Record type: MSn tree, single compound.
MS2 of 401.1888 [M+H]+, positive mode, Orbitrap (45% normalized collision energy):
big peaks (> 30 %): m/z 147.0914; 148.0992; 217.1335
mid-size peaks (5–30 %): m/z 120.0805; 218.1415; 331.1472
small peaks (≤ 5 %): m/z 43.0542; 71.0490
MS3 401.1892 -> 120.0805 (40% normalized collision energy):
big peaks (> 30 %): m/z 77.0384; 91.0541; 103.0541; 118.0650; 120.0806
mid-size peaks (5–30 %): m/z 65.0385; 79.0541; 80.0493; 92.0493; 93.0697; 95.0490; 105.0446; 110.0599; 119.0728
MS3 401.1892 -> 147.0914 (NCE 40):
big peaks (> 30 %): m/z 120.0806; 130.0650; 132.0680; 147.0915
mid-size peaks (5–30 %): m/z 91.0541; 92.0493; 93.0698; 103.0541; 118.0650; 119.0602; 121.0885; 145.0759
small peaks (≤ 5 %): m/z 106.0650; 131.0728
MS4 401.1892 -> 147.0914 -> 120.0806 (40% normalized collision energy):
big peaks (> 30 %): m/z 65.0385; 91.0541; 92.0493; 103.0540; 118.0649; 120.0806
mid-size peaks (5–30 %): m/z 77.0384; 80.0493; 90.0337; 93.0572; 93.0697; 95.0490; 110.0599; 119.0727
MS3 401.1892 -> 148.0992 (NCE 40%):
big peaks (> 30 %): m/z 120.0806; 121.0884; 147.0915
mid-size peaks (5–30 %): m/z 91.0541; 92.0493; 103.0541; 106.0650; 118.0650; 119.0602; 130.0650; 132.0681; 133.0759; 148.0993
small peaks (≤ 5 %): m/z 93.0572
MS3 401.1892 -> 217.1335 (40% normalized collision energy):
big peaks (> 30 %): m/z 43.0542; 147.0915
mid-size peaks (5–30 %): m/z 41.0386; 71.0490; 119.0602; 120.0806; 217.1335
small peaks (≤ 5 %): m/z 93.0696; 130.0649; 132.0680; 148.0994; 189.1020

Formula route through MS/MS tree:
C22H29N2O3S+ -(C14H19NO3S)-> C8H10N+
C22H29N2O3S+ -(C13H18O3S)-> C9H11N2+ -(CHN)-> C8H10N+
C22H29N2O3S+ -(C13H17O3S)-> C9H12N2+
C22H29N2O3S+ -(C9H12O2S)-> C13H17N2O+
Question: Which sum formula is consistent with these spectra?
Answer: C22H28N2O3S
Question: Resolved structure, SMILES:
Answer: Cc1cc(C)c(S(=O)(=O)Nc2ccc3c(c2)N(C(=O)C(C)C)CCC3)cc1C
